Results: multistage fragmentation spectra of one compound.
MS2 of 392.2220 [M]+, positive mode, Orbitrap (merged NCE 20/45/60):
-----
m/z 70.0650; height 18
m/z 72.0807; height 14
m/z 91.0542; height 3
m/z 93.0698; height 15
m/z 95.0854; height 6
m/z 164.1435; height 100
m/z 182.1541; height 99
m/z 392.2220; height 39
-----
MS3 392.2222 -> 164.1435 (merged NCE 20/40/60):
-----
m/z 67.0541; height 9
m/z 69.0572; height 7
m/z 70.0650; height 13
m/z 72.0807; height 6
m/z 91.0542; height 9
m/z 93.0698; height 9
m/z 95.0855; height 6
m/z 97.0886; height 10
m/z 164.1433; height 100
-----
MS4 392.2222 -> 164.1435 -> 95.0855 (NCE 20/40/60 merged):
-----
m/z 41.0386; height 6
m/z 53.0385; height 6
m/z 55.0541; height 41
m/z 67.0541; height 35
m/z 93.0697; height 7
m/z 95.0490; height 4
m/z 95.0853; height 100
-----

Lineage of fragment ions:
C25H30NO3+ -(C14H12O3)-> C11H18N+ -(C4H7N)-> C7H11+
1. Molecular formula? C25H30NO3+
2. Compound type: Benzene and substituted derivatives / Diphenylmethanes
3. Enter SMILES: O=C(OC1CC2CCC(C1)[N+]21CCCC1)C(O)(c1ccccc1)c1ccccc1
4. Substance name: Trospium
